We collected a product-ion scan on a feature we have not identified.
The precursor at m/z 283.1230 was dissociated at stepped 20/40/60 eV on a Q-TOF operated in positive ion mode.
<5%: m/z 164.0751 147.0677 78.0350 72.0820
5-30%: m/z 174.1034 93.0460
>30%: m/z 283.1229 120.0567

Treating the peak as [M+H]+ leaves a neutral of 283.1230 - 1.0073 = 282.1157 Da.
Entry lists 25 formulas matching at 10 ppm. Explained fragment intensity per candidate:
C10H12F2N8 +1.5 ppm, 100%
C12H18N4O2S +2.4 ppm, 100%
C7H13F3N8O -2.5 ppm, 100%
C17H15FN2O -4.0 ppm, 100%
C10H12F2N8 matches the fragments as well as C12H18N4O2S; still, the formula is C12H18N4O2S (+2.4 ppm, RDBE 6).
Taking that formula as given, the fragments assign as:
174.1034 C10H12N3+, loss of C2H7NO2S
164.0751 C6H14NO2S+, loss of C6H5N3
147.0677 C7H7N4+, loss of C5H12O2S
120.0567 C6H6N3+, loss of C6H13NO2S
All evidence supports C12H18N4O2S with the connectivity c1ccn2c(C(NS(=O)(=O)CC)C(C)C)nnc2c1.
